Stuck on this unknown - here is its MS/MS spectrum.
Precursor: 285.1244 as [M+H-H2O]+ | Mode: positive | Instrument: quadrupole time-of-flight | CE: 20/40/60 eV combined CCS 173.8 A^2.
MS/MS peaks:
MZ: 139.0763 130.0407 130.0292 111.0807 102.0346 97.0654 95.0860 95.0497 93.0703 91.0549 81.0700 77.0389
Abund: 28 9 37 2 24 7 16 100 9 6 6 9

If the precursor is [M+H-H2O]+, then M = 285.1244 + 17.0033 = 302.1277 Da.
Q: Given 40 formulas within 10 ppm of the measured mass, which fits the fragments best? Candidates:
C9H18N8O2S +1.1 ppm, 100%
C16H18N2O4 +3.4 ppm, 100%
C10H19N6O3P +6.8 ppm, 100%
Result: C16H18N2O4 (+3.4 ppm, RDBE 9). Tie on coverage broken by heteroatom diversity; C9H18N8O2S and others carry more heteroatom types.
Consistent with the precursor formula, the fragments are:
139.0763 C8H11O2+, loss of C8H6N2O
130.0292 C8H4NO+, loss of C8H13NO2
102.0346 C7H4N+, loss of C9H13NO3
97.0654 C6H9O+, loss of C10H8N2O2
95.0860 C7H11+, loss of C9H6N2O3
95.0497 C6H7O+, loss of C10H10N2O2
93.0703 C7H9+, loss of C9H8N2O3
91.0549 C7H7+, loss of C9H10N2O3
77.0389 C6H5+, loss of C10H12N2O3; phenyl
Interpreted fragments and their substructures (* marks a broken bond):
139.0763 *CC(C(*)=O)C1CCOCC1
130.0292 *C(=O)c1ccc(C#N)cc1
102.0346 *c1ccc(C#N)cc1
97.0654 *C(*)C1CCOCC1
Result: 3-[(4-cyanophenyl)formamido]-2-(oxan-4-yl)propanoic acid | C16H18N2O4 | N#Cc1ccc(C(=O)NCC(C(=O)O)C2CCOCC2)cc1
